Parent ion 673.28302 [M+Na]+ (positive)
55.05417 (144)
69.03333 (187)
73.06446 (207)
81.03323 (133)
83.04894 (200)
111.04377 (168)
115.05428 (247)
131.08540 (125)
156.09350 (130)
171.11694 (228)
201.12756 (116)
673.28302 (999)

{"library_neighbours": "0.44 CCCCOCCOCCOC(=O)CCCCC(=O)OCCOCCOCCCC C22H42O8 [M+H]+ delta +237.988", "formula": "C33H46O13", "np_class": "Terpenoids / Diterpenoids", "name": "Clerodendrin b acetate", "smiles": "CCC(C)(OC(C)=O)C(=O)OC1C(OC(C)=O)CC2C(C)(C3CC4C=COC4O3)C(C)CC(OC(C)=O)C2(COC(C)=O)C12CO2", "instrument": "Orbitrap ID-X, MSn scans merged into one pseudo-MS2", "collision_energy": "NCE 20/40/45/60 merged"}
